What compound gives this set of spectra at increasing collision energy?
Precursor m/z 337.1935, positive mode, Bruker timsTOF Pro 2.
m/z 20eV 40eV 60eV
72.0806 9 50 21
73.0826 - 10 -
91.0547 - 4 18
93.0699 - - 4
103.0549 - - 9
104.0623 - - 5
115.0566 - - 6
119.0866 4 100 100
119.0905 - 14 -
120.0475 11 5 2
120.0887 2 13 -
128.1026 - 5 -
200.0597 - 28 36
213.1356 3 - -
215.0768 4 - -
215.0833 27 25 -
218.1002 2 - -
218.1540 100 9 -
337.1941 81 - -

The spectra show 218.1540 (C14H20NO+) as the strongest signal at low energy, with 119.0866 (C9H11+) taking its place at high energy.
1. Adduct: [M+H]+
2. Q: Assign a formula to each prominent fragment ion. 218.1540 C14H20NO+; 215.0833 C9H15N2O2S+; 200.0597 C8H12N2O2S+; 120.0475 C4H10NOS+; 119.0866 C9H11+; 91.0547 C7H7+; 72.0806 C4H10N+
3. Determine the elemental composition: C18H28N2O2S
4. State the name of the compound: 2-(2,5-dimethylphenyl)-N-[2-methyl-2-(1-oxo-1lambda4-thiomorpholin-4-yl)propyl]acetamide
5. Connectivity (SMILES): Cc1ccc(C)c(CC(=O)NCC(C)(C)N2CCS(=O)CC2)c1
